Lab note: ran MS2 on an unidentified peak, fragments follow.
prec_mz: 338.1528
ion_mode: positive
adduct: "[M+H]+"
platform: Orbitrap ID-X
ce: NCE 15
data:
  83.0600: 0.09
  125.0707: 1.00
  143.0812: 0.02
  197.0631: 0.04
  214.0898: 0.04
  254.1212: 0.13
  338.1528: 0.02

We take [M+H]+, so the intact neutral weighs 338.1528 - 1.0073 = 337.1455 Da.
Tolerance 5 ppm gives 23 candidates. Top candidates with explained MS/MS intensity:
C16H23N3O3S -1.5 ppm, 100%
C10H24N7O2PS +1.6 ppm, 100%
C14H17F2N7O -2.2 ppm, 98%
C9H20FN9O2S +3.1 ppm, 100%
C13H24FN3O4S -4.8 ppm, 100%
Tie-break: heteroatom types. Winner C16H23N3O3S (-1.5 ppm, RDBE 7); runner-up C10H24N7O2PS needs more element kinds.
Peak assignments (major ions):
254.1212 C13H20NO2S+, loss of C3H4N2O
214.0898 C10H16NO2S+, loss of C6H8N2O
197.0631 C10H13O2S+, loss of C6H11N3O
125.0707 C6H9N2O+, loss of C10H15NO2S
83.0600 C4H7N2+, loss of C12H17NO3S
Spectrum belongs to 4-tert-butyl-N-[2-(5-methyl-1,2,4-oxadiazol-3-yl)propan-2-yl]benzene-1-sulfonamide (C16H23N3O3S); structure given as Cc1nc(C(C)(C)NS(=O)(=O)c2ccc(C(C)(C)C)cc2)no1.
